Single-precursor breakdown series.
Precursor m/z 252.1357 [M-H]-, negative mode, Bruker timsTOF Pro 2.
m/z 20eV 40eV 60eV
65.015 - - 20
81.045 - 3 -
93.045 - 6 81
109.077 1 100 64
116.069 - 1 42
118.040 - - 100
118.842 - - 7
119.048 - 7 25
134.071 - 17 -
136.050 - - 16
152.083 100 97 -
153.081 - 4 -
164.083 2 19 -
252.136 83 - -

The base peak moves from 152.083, C7H10N3O-, at the lowest energy to 118.040, C6H4N3-, at the highest.
1. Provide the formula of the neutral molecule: C12H19N3O3
2. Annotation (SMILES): CC(C)c1cc(C(=O)NCC(C)(C)C(=O)O)n[nH]1
